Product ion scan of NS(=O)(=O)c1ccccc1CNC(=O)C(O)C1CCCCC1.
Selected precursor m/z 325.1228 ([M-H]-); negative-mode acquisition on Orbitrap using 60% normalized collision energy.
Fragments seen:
61.9700 17 NOS-
63.9619 7 O2S-
78.9727 10 HNO2S-
79.9806 64 H2NO2S-
92.0500 44
134.0061 7
141.0010 10 C6H5O2S-
156.0117 41 C6H6NO2S-
168.0116 6 C7H6NO2S-
183.0112 78 C8H7O3S-
184.0191 6
185.0381 100 C7H9N2O2S-
197.0273 6
